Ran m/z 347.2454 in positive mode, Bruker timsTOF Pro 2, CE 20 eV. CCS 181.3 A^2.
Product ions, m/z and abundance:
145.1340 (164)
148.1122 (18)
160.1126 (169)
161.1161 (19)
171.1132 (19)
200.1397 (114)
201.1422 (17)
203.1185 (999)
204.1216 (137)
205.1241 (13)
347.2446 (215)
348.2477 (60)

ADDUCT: [M+H]+
FORMULA: C19H30N4O2
SMILES: CN(CCN1CCOCC1)C(=O)NCc1ccccc1N1CCCC1
